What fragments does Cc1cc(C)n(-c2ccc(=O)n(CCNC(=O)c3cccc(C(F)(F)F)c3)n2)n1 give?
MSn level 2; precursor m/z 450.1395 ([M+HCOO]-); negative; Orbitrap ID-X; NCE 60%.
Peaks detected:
strong (>30%): 189.077
medium (5-30%): 44.998 133.076
weak (<5%): 148.051 95.061
